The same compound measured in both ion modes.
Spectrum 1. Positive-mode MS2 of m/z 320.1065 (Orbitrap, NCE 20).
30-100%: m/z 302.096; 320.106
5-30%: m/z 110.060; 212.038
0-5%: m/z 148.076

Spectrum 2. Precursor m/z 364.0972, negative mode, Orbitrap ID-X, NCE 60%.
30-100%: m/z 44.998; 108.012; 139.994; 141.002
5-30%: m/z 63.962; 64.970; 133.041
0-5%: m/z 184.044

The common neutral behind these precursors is 319.0992 from 320.1065 as [M+H]+; 319.0990 from 364.0972 as [M+HCOO]-.
Formula: C15H17N3O3S
Fragments: from the [M+HCOO]- precursor, 141.002 C6H5O2S-; 139.994 C6H4O2S-; 133.041 C7H5N2O-; 108.012 C2H6NO2S-; 63.962 O2S-
Smiles: CN(C)S(=O)(=O)c1ccc(C(=O)NCc2ccccn2)cc1
